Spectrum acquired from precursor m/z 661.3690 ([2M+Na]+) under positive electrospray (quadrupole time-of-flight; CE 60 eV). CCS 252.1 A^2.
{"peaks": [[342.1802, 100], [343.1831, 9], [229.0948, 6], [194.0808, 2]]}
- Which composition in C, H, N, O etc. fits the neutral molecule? C17H25N3O3
- What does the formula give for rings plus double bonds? 7
- Functional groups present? amide; phenol; urea; benzene ring; piperazine
- Best-matching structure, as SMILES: CC(C)(C)CNC(=O)N1CCN(C(=O)c2cccc(O)c2)CC1
